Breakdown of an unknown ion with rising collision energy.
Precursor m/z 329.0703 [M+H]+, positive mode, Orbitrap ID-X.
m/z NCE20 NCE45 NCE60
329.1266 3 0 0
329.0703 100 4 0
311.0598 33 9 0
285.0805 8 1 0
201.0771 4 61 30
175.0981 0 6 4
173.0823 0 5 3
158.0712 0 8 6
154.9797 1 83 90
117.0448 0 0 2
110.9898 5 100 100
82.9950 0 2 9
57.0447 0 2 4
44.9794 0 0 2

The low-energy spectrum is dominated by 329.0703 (C15H13N4O3S+), the high-energy spectrum by 110.9898 (C5H3OS+).
Q: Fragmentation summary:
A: 311.0598 C15H11N4O2S+, 201.0771 C10H9N4O+, 154.9797 C6H3O3S+, 110.9898 C5H3OS+
Q: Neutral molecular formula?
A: C15H12N4O3S
Q: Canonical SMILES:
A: Cc1nc(-c2cccc(NC(=O)c3ccc(C(=O)O)s3)c2)n[nH]1
